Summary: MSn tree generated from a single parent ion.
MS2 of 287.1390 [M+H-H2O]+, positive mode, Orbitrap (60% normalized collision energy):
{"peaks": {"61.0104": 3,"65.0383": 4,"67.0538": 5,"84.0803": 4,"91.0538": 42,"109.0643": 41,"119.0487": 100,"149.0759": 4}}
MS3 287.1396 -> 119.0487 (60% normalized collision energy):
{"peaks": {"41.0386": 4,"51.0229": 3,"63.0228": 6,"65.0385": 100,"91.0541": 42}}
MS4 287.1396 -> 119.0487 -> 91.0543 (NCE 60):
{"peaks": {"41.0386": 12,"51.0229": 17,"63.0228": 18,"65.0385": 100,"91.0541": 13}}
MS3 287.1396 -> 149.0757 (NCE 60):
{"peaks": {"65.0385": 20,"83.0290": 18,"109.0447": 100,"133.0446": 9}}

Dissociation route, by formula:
C16H19N2O3+ -(C8H12N2O2)-> C8H7O+ -(CO)-> C7H7+
Empirical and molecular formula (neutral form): C16H20N2O4
Structural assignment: Cc1cccc(C(=O)NCC(=O)NCC2(C(=O)O)CCC2)c1
